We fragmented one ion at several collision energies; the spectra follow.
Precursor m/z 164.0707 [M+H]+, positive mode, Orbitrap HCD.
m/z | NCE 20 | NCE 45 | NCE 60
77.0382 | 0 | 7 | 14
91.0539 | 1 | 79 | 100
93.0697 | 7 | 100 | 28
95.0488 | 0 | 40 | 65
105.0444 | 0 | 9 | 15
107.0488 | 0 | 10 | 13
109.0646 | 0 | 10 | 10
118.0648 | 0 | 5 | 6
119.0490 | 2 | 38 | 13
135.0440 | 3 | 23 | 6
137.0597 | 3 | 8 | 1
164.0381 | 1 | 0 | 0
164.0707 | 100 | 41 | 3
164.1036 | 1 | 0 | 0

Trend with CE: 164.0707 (C9H10NO2+) dominant early, 91.0539 (C7H7+) dominant late.
Question: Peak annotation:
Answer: 135.0440 C8H7O2+; 119.0490 C8H7O+; 109.0646 C7H9O+; 107.0488 C7H7O+; 95.0488 C6H7O+; 93.0697 C7H9+; 91.0539 C7H7+; 77.0382 C6H5+
Question: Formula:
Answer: C9H9NO2
Question: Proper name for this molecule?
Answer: Isoindoline-5-carboxylic acid
Question: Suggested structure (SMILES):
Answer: O=C(O)c1ccc2c(c1)CNC2
